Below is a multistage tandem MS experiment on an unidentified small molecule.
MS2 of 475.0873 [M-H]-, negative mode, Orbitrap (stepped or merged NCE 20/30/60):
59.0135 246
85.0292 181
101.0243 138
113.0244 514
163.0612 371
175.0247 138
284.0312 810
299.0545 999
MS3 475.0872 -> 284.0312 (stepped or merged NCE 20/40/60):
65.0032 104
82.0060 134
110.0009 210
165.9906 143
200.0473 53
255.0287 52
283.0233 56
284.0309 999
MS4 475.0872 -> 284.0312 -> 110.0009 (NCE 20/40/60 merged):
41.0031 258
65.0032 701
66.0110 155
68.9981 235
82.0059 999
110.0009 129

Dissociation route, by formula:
C22H19O12- -(C7H11O6)-> C15H8O6- -(C10H6O3)-> C5H2O3-
Question: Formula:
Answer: C22H20O12
Question: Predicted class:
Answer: Phenylpropanoids and polyketides > Flavonoids > Flavonoid glycosides
Question: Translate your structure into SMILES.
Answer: COc1c(OC2OC(C(=O)O)C(O)C(O)C2O)cc2oc(-c3ccc(O)cc3)cc(=O)c2c1O
Question: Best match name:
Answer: 6-O-Methylscutellarin
